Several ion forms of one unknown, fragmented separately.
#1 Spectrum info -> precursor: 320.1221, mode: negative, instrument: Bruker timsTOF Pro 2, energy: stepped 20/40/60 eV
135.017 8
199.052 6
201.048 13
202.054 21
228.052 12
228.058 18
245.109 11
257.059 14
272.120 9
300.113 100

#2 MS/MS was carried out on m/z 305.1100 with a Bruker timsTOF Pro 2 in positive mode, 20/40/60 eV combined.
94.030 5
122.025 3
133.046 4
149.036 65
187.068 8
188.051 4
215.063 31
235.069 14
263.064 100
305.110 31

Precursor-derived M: 321.1294 from 320.1221 as [M-H]-, 321.1293 from 305.1100 as [M+H-NH3]+.
1. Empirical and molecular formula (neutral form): C16H17F2N3O2
2. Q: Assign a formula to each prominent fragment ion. from the [M+H-NH3]+ precursor, 263.064 C13H9F2N2O2+; 235.069 C12H9F2N2O+; 187.068 C8H9F2N2O+; 149.036 C7H5N2O2+; 122.025 C6H4NO2+
3. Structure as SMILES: CCCOc1cncc(NC(=O)C(N)c2ccc(F)cc2F)c1
4. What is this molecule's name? 2-amino-2-(2,4-difluorophenyl)-N-(5-propoxypyridin-3-yl)acetamide
